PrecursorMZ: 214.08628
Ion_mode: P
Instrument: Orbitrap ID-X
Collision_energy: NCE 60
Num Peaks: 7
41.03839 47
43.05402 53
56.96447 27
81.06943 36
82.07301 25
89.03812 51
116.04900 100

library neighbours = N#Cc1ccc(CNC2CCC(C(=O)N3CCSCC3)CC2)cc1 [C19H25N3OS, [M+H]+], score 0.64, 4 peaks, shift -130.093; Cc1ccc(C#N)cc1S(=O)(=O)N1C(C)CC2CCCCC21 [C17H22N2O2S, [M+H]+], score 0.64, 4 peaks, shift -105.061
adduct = [M+H-H2O]+
candidate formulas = C13H13NO3 (+0.1 ppm), C6H13N7OS (-2.9 ppm), C7H14N5O2P (+4.6 ppm); 8 CHNOPSFCl formulas within 5 ppm
formula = C13H13NO3
fragments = 116.04900 C8H6N+, 43.05402 C3H7+, 41.03839 C3H5+
